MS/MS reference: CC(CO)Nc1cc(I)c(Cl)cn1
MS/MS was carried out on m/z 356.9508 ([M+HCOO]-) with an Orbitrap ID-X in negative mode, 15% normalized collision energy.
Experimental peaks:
44.9975 , 1.00
126.9041 , 0.12
310.9440 , 0.59 C8H9ClIN2O-
